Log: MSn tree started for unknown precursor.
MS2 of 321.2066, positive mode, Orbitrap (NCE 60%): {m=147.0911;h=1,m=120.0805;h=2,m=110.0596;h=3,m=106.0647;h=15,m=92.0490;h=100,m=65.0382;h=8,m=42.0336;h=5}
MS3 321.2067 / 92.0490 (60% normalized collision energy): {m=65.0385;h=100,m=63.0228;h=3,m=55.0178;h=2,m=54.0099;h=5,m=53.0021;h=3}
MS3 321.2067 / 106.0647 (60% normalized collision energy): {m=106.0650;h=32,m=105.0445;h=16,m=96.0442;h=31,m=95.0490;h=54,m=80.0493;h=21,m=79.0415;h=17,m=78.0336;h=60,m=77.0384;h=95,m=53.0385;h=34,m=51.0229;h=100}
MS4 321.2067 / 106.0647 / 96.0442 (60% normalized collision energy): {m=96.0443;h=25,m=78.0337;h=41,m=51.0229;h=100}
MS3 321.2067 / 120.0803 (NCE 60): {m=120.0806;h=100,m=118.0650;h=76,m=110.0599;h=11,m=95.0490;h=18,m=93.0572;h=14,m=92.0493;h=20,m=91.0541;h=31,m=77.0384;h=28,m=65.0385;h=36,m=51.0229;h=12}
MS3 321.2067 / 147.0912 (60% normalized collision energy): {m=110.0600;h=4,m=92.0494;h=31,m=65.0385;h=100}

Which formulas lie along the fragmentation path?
C20H25N4+, minus C14H19N3 gives C6H6N+
C20H25N4+, minus C13H17N3 gives C7H8N+
C20H25N4+, minus C12H15N3 gives C8H10N+
C20H25N4+, minus C11H14N2 gives C9H11N2+
What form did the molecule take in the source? [M+H]+. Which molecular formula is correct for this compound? C20H24N4. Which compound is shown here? 2-tert-butyl-1-{1-[(pyridin-3-yl)methyl]azetidin-3-yl}-1H-1,3-benzodiazole. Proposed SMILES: CC(C)(C)c1nc2ccccc2n1C1CN(Cc2cccnc2)C1.
